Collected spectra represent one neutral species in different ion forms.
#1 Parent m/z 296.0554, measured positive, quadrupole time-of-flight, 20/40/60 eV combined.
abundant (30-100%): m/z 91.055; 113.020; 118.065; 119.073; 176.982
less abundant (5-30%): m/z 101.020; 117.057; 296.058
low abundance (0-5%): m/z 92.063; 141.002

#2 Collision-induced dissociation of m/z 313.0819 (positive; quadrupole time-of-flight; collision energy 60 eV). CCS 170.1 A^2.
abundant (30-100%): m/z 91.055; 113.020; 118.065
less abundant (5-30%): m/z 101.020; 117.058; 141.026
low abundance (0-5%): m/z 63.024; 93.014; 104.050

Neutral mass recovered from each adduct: 312.0747 from 296.0554 as [M+H-NH3]+; 312.0746 from 313.0819 as [M+H]+.
formula	C14H14F2N2O2S
fragments	from the [M+H-NH3]+ precursor, 176.982 C6H3F2O2S+; 119.073 C8H9N+; 118.065 C8H8N+; 117.057 C8H7N+; 113.020 C6H3F2+
smiles	NC(CNS(=O)(=O)c1cc(F)ccc1F)c1ccccc1
